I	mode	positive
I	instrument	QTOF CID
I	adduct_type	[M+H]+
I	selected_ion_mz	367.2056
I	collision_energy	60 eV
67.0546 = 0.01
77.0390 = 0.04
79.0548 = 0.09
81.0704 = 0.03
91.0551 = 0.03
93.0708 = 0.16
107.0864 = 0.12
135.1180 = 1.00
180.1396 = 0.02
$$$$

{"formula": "C19H30N2O3S", "smiles": "CC1(S(=O)(=O)N2CCN(C(=O)C34CC5CC(CC(C5)C3)C4)CC2)CC1"}
